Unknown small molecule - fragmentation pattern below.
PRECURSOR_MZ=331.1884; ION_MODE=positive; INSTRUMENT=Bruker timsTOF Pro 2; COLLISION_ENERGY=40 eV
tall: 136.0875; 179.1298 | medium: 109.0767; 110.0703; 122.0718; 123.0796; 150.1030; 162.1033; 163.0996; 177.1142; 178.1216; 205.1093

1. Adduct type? [M+H]+
2. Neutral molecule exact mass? 330.1804
3. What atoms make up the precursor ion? C16H23N6O2+
4. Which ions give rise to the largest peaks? 205.1093 C10H13N4O+, 179.1298 C9H15N4+, 177.1142 C9H13N4+, 163.0996 C8H11N4+, 162.1033 C9H12N3+, 150.1030 C8H12N3+, 136.0875 C7H10N3+, 110.0703 C5H8N3+
5. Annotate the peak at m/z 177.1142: C9H13N4+
6. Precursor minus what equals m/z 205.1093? C6H10N2O
7. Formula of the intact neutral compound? C16H22N6O2
8. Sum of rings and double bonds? 9
9. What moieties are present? aniline nitrogen; urea; piperazine; pyrimidine
10. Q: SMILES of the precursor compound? CCc1noc(C)c1NC(=O)N1CCN(c2ccnc(C)n2)CC1
11. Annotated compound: N-(3-ethyl-5-methyl-1,2-oxazol-4-yl)-4-(2-methylpyrimidin-4-yl)piperazine-1-carboxamide
